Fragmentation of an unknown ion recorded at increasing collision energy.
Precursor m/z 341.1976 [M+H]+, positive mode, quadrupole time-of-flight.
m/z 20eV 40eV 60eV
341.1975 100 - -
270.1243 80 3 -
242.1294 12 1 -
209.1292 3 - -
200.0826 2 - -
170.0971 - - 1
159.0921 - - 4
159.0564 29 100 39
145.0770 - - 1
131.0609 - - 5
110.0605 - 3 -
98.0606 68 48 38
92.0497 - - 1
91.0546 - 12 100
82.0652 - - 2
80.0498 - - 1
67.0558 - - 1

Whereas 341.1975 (C19H25N4O2+) is the most intense fragment under gentle conditions, 91.0546 (C7H7+) prevails under harsh ones.
- What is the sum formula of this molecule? C19H24N4O2
- Report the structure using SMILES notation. Cc1cccc(-c2noc(C3CCN(C(=O)N4CCCC4)CC3)n2)c1
